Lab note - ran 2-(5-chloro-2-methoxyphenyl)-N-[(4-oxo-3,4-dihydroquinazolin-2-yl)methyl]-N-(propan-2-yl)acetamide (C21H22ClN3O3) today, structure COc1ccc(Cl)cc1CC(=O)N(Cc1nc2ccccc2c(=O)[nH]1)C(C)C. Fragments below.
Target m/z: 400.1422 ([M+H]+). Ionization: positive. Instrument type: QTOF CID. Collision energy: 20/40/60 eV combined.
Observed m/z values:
218.129,"100"; 147.056,"65"; 155.026,"20"; 125.016,"20"; 400.143,"17"; 176.082,"10"; 72.081,"7"
